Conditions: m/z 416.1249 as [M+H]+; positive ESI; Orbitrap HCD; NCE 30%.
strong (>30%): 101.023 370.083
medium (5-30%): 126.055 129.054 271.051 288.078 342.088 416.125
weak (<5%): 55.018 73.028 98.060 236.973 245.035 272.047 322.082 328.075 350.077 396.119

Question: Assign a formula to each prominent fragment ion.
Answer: 370.083 C16H15F3N3O2S+; 342.088 C15H15F3N3OS+; 126.055 C6H8NO2+
Question: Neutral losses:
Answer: C2H6O (ethanol) to 370.083
Question: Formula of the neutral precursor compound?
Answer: C18H20F3N3O3S
Question: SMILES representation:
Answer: CCOC(=O)CCC(=O)N1CCN(c2nc3c(C(F)(F)F)cccc3s2)CC1
